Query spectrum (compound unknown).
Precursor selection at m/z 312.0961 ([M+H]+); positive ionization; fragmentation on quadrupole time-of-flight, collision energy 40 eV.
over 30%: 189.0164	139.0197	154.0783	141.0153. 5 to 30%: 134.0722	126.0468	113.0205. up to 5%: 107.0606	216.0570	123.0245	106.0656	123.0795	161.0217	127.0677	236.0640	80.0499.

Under [M+H]+, neutral M equals 312.0961 - 1.0073 = 311.0888 Da.
53 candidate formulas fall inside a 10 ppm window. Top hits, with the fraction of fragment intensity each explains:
C7H12F3N9S -0.1 ppm, 100%
C9H10FN9O3 -0.8 ppm, 100%
C9H18N3O7P +1.9 ppm, 100%
C14H12F3N3O2 +2.1 ppm, 100%
Fragment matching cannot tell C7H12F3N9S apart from C14H12F3N3O2; the correct formula is C14H12F3N3O2 (+2.1 ppm, RDBE 9).
With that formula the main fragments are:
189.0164 C8H4F3O2+, loss of C6H9N3
139.0197 C7H4FO2+, loss of C7H9F2N3
107.0606 C6H7N2+, loss of C8H6F3NO2
Cleaved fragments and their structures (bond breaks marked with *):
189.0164 *C(=O)c1c(F)cccc1OC(F)F
139.0197 *Oc1cccc(F)c1C(*)=O
107.0606 *CCCc1n[nH]cc1*
Assigned: 4-[2-(difluoromethoxy)-6-fluorobenzoyl]-2H,4H,5H,6H,7H-pyrazolo[4,3-b]pyridine / C14H12F3N3O2 / O=C(c1c(F)cccc1OC(F)F)N1CCCc2n[nH]cc21
